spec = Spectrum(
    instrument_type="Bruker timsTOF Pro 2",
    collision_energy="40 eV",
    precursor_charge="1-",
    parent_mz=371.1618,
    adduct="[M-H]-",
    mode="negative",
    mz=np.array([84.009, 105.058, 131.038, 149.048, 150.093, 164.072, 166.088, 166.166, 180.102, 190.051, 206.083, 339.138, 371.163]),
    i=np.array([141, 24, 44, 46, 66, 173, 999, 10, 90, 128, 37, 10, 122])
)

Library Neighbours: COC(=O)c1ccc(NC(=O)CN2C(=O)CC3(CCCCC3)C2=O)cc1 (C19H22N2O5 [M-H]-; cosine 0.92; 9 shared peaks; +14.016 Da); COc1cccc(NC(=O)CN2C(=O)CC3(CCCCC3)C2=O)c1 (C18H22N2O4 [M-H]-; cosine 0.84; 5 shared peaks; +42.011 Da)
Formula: C20H24N2O5
Smiles: COC(=O)c1ccc(C)c(NC(=O)CN2C(=O)CC3(CCCCC3)C2=O)c1
